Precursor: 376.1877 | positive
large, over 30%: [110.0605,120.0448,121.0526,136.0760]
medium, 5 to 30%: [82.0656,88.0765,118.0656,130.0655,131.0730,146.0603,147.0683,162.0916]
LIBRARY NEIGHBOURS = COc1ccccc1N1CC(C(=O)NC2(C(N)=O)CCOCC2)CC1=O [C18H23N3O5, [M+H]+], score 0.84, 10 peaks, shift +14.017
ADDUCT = [M+H]+
CANDIDATE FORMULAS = C19H25N3O5 (+2.7 ppm), C17H30FN3OS2 (-2.7 ppm), C17H27F2N3O2S (+3.2 ppm); 67 CHNOPSFCl formulas within 10 ppm
FORMULA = C19H25N3O5
SMILES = COCCN1CC(C(=O)NC2CCN(c3ccccc3OC)C2=O)CC1=O
INSTRUMENT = Bruker timsTOF Pro 2
COLLISION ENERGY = 60 eV
CCS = 184.7
